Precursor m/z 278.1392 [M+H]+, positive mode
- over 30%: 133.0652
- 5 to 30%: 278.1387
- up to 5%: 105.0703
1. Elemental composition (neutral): C15H19NO4
2. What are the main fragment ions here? 133.0652 C9H9O+
3. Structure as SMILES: CCc1ccccc1C(=O)N1CCC(OC)(C(=O)O)C1
4. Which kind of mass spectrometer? Bruker timsTOF Pro 2
5. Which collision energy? 20 eV
6. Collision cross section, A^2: 161.1
